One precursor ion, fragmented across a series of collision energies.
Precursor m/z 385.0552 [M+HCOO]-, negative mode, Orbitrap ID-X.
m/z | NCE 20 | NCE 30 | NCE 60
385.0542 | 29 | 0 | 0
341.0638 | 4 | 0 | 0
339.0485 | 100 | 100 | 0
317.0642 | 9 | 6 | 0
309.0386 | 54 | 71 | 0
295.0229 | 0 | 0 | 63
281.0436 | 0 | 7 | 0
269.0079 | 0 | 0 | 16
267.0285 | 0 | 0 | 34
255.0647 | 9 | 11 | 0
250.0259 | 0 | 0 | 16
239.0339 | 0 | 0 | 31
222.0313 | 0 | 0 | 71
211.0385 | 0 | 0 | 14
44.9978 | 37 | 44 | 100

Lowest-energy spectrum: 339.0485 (C18H11O7-) on top. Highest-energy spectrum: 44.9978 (CHO2-) on top.
Formula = C18H12O7
Name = Austocystin I
Smiles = COc1c2c(cc3oc4cccc(O)c4c(=O)c13)OC1OC=CC21O
